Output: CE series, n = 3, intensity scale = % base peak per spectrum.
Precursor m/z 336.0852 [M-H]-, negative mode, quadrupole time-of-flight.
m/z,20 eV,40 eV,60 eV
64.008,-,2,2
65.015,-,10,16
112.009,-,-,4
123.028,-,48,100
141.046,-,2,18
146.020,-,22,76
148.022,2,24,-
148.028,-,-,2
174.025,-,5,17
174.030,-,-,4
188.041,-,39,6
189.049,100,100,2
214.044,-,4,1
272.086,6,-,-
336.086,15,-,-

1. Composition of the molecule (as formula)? C15H19N3O2S2
2. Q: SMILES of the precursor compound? N(C(=O)NC(C)CS(C)=O)c1nc(C)c(-c2ccccc2)s1
